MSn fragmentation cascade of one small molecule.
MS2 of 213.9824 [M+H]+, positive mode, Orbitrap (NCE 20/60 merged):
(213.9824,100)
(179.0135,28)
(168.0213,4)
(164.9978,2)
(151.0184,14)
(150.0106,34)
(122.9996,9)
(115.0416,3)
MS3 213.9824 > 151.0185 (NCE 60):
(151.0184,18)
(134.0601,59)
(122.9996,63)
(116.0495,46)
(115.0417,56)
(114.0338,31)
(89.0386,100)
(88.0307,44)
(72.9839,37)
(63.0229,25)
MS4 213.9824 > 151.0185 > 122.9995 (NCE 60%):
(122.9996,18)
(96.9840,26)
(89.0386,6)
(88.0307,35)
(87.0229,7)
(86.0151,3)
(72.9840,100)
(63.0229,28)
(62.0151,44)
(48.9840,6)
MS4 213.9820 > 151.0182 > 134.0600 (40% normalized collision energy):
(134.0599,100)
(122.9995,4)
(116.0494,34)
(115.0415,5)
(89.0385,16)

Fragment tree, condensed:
C9H6Cl2NO+ -(CClO)-> C8H6ClN+ -(CH2N)-> C7H4Cl+
State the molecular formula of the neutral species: C9H5Cl2NO. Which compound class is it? Haloquinolines. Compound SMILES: c1(Cl)cc(Cl)c2cccnc2c1O. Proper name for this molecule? chloroxine.
